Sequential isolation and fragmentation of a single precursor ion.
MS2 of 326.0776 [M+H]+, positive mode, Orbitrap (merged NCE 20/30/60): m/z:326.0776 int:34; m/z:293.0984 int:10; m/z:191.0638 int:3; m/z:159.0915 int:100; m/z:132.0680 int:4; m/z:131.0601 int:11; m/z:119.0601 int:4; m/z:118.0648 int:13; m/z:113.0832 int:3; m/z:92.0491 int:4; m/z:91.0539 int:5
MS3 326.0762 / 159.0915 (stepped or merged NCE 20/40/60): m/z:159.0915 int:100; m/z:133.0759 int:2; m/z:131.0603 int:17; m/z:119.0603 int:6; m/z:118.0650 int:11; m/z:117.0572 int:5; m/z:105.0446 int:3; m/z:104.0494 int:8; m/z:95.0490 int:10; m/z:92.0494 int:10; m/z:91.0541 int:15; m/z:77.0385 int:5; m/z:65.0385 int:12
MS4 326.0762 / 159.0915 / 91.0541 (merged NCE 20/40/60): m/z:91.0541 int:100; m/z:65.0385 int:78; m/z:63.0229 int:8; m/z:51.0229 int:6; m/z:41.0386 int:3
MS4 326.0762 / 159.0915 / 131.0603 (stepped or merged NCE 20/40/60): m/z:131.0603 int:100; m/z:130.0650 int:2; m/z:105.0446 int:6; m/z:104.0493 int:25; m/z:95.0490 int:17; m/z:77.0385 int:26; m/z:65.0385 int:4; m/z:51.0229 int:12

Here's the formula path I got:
C17H16N3S2+, minus C7H5NS2 gives C10H11N2+, minus C2H4 gives C8H7N2+
- What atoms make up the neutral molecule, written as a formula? C17H15N3S2
- Assigned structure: CCn1c(CSc2nc3ccccc3s2)nc2ccccc21
